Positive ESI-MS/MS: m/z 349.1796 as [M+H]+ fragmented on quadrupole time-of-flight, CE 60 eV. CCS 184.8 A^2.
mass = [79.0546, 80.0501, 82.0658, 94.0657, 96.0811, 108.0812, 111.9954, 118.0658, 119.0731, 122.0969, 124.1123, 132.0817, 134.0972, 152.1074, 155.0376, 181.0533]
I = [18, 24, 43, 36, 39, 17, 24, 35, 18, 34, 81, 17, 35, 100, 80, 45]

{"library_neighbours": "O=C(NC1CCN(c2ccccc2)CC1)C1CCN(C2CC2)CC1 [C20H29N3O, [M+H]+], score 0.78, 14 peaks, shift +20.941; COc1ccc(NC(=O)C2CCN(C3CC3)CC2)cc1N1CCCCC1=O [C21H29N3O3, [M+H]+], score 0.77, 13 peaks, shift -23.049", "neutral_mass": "348.1717", "formula": "C18H25ClN4O", "fragments": "181.0533 C9H10ClN2+, 155.0376 C7H8ClN2+, 152.1074 C9H14NO+, 134.0972 C9H12N+, 124.1123 C8H14N+, 96.0811 C6H10N+, 94.0657 C6H8N+, 82.0658 C5H8N+", "smiles": "O=C(C1CCN(C2CC2)CC1)N1CCN(c2ncccc2Cl)CC1"}
